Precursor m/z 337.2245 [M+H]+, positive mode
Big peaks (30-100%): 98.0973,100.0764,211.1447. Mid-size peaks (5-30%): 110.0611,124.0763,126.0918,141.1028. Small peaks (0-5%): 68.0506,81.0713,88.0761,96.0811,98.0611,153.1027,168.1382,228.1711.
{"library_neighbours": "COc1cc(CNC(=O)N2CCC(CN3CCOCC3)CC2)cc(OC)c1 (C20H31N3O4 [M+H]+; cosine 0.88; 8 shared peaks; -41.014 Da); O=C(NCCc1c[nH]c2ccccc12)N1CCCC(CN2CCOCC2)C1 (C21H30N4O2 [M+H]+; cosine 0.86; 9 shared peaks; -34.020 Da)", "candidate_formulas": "C10H28N10OS (+1.2 ppm), C16H33ClN2O3 (-2.2 ppm), C17H28N4O3 (+3.2 ppm), C15H25FN8 (-4.2 ppm), C16H32O7 (+7.2 ppm); 18 CHNOPSFCl formulas within 10 ppm", "formula": "C17H28N4O3", "fragments": "228.1711 C11H22N3O2+, 211.1447 C11H19N2O2+, 141.1028 C7H13N2O+, 126.0918 C7H12NO+, 124.0763 C7H10NO+, 110.0611 C6H8NO+, 100.0764 C5H10NO+, 98.0973 C6H12N+", "smiles": "Cc1noc(C)c1CNC(=O)N1CCC(CN2CCOCC2)CC1", "instrument": "Bruker timsTOF Pro 2", "collision_energy": "40 eV", "ccs": "170.4"}
